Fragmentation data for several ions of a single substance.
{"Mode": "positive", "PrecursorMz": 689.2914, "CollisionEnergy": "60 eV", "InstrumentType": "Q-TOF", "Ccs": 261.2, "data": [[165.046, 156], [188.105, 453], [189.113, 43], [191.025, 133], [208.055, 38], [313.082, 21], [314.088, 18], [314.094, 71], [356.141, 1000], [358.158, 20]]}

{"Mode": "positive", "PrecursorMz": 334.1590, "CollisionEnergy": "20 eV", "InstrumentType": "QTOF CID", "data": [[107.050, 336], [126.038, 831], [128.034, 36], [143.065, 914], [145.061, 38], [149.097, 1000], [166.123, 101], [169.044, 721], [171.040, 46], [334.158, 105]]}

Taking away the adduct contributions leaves 333.1511 from 689.2914 as [2M+Na]+; 333.1517 from 334.1590 as [M+H]+.
Question: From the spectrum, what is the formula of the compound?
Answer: C17H23N3O2S
Question: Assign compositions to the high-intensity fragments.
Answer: from the [2M+Na]+ precursor, 356.141 C17H23N3NaO2S+; 191.025 C7H8N2NaOS+; 188.105 C10H15NNaO+; 165.046 C6H10N2NaS+
Question: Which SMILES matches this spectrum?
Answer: Cc1nc(CNC(=O)NCc2ccccc2OC(C)C)sc1C
